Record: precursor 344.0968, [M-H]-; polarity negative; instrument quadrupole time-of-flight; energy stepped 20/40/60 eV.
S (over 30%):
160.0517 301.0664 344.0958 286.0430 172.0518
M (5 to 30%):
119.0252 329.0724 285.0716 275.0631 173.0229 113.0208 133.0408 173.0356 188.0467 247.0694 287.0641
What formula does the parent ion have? C16H12F2N5O2-. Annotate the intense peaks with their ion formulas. 329.0724 C15H9F2N5O2-; 172.0518 C9H6N3O-; 160.0517 C8H6N3O-; 113.0208 C6H3F2-. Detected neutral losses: CH3 (a methyl radical) to 329.0724. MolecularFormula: C16H13F2N5O2. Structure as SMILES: c1(C)nnnn1-c1cc(NC(=O)c2ccc(F)c(F)c2)ccc1OC.
